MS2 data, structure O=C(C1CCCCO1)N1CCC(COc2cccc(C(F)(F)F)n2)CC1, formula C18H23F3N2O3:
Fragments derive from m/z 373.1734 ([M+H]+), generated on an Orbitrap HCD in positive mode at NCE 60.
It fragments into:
    mass=43.0177; h=61; ann=C2H3O+
    mass=44.0493; h=27; ann=C2H6N+
    mass=57.0696; h=164; ann=C4H9+
    mass=67.0538; h=192; ann=C5H7+
    mass=85.0644; h=613; ann=C5H9O+
    mass=98.0960; h=1000; ann=C6H12N+
